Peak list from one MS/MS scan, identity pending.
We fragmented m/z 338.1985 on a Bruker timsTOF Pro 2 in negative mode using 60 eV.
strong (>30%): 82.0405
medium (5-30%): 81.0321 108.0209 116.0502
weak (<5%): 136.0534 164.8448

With [M-H]- as the ion type, we get M = 338.1985 + 1.0073 = 339.2058.
Q: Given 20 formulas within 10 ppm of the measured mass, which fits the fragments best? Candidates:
C19H25N5O -0.4 ppm, 98%
C11H27ClFN9 -1.2 ppm, 93%
C16H26FN5O2 -3.8 ppm, 98%
C17H30N3O2P -5.3 ppm, 98%
C18H30ClN3O -5.8 ppm, 98%
Parsimony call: C19H25N5O (-0.4 ppm, RDBE 10) beats C16H26FN5O2, which covers the fragments equally but needs more heteroatom kinds.
Reading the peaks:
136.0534 C6H6N3O-, loss of C13H18N2
116.0502 C8H6N-, loss of C11H18N4O
108.0209 C4H2N3O-, loss of C15H22N2
82.0405 C3H4N3-, loss of C16H20N2O
Bond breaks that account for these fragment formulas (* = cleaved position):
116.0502 *Cc1ccc(C#N)cc1
108.0209 *C(=O)Nc1ccnn1*
82.0405 *Nc1ccnn1*
The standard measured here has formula C19H25N5O and structure CCC(C)n1nccc1NC(=O)C(C)N(C)Cc1ccc(C#N)cc1.
